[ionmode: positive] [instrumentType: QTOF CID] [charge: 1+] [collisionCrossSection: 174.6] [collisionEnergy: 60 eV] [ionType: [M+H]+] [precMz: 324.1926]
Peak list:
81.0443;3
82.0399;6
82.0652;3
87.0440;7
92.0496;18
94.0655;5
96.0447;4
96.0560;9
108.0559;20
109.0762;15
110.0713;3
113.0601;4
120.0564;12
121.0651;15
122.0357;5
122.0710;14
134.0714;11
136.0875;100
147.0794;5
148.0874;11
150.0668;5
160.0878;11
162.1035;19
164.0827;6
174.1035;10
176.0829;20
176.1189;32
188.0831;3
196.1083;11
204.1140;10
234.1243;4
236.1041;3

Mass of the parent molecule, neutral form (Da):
323.1845
Formula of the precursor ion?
C16H26N3O4+
Dominant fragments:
176.1189 C10H14N3+; 176.0829 C9H10N3O+; 162.1035 C9H12N3+; 160.0878 C9H10N3+; 136.0875 C7H10N3+; 122.0710 C6H8N3+; 120.0564 C6H6N3+; 108.0559 C5H6N3+
m/z 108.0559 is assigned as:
C5H6N3+
What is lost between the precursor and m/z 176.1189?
C6H12O4
Which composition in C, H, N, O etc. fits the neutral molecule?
C16H25N3O4
Compute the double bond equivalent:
6
Structural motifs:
ester; methoxy
Proposed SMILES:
n12c(nnc1C1(OC(C)C)CCOC1)CCC(C(=O)OC)CC2
Q: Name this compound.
methyl 3-[3-(propan-2-yloxy)oxolan-3-yl]-5H,6H,7H,8H,9H-[1,2,4]triazolo[4,3-a]azepine-7-carboxylate
